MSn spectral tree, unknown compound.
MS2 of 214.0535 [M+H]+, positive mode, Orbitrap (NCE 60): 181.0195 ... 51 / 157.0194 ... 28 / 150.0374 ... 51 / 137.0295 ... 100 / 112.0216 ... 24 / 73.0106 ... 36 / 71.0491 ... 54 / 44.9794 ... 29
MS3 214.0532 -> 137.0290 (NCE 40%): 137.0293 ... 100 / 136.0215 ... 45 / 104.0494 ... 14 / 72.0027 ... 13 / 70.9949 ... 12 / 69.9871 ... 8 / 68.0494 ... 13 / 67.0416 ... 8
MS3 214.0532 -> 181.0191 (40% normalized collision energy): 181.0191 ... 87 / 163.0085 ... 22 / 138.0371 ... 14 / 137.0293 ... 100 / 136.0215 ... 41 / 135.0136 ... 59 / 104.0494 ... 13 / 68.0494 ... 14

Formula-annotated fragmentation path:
C9H12NO3S+ -(C2H5O3)-> C7H7NS+
C9H12NO3S+ -(CH5O)-> C8H7NO2S+
What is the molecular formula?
C9H11NO3S
Give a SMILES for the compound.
Cc1nc(C2CCCO2)sc1C(=O)O
Compound:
4-methyl-2-(oxolan-2-yl)-1,3-thiazole-5-carboxylic acid
